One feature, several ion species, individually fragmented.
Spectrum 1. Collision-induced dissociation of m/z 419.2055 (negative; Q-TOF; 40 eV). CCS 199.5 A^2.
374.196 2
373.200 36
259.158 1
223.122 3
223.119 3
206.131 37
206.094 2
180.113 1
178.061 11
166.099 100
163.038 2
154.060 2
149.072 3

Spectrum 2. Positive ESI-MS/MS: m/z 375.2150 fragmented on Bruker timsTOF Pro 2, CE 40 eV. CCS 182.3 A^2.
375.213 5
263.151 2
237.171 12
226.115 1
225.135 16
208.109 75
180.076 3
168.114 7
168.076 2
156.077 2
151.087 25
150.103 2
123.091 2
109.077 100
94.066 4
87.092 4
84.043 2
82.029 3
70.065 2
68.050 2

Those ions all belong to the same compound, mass 374.2073 from 419.2055 as [M+HCOO]-, 374.2077 from 375.2150 as [M+H]+.
{"formula": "C18H26N6O3", "fragments": "from the [M+H]+ precursor, 237.171 C12H21N4O+; 225.135 C10H17N4O2+; 208.109 C10H14N3O2+; 151.087 C8H11N2O+; 109.077 C6H9N2+", "smiles": "Cc1nn(C)cc1CCC(=O)NC1CCN(c2cc(=O)n(C)c(=O)n2C)C1"}
